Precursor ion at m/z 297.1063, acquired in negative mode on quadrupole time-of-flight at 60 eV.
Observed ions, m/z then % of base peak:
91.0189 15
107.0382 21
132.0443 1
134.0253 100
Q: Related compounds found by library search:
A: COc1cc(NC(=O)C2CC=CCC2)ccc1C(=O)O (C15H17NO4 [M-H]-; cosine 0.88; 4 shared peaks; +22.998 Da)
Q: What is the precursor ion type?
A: [M-H]-
Q: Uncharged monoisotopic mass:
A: 298.1129
Q: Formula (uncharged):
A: C14H16F2N2O3
Q: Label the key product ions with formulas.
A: 107.0382 C6H5NO-, 91.0189 C6H3O-
Q: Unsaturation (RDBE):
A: 7
Q: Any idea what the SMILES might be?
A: O=C(CN1CCCC1=O)Nc1cccc(OCC(F)F)c1
